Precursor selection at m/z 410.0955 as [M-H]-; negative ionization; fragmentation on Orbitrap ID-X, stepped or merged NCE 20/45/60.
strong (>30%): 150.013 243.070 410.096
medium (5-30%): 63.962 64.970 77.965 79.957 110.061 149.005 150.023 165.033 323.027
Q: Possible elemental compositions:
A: C13H19F2N5O6S (+0.9 ppm), C15H25NO8S2 (+1.5 ppm), C16H21N5O4S2 (-1.8 ppm); 105 CHNOPSFCl formulas within 5 ppm
Q: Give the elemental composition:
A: C16H21N5O4S2
Q: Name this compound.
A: N-(2,1,3-BENZOTHIADIAZOL-4-YL)-1-(MORPHOLINE-4-SULFONYL)PIPERIDINE-4-CARBOXAMIDE
Q: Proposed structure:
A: C1CN(S(=O)(=O)N2CCC(C(=O)Nc3cccc4nsnc34)CC2)CCO1
